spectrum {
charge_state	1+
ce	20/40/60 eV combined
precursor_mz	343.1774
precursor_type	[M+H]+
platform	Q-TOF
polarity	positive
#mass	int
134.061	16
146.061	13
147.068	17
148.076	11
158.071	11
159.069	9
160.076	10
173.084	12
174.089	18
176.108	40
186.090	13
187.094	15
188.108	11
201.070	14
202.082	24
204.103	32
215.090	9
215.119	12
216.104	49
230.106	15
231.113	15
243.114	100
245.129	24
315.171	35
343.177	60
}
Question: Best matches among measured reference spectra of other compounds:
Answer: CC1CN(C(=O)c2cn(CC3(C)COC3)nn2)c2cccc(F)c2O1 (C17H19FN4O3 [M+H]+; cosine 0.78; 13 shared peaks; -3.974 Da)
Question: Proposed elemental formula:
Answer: C18H22N4O3
Question: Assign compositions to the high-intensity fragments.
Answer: 176.108 C11H14NO+, 173.084 C9H9N4+, 160.076 C10H10NO+, 148.076 C9H10NO+, 147.068 C7H7N4+, 146.061 C9H8NO+, 134.061 C8H8NO+
Question: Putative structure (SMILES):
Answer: Cc1ccc2c(c1)N(C(=O)c1cn(CC3(C)COC3)nn1)CC(C)O2
